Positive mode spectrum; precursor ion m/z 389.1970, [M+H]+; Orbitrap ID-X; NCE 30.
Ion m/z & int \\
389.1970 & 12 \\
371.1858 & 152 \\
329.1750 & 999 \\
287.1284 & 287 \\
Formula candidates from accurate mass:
C19H29FO7 (0.0 ppm), C18H25ClN8 (+1.7 ppm), C22H28O6 (+2.9 ppm), C16H30F2O8 (-3.0 ppm); 43 CHNOPSFCl formulas within 5 ppm
Chemical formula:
C22H28O6
Assign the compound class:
1-benzopyrans
Which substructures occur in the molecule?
carboxylic acid, ketone, phenol, benzene ring
Can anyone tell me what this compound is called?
Calolongic acid
Structure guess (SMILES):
CCCC(CC(=O)O)c1c(O)c2c(c3c1OC(C)(C)C=C3)OC(C)C(C)C2=O
Which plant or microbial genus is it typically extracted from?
Calophyllum
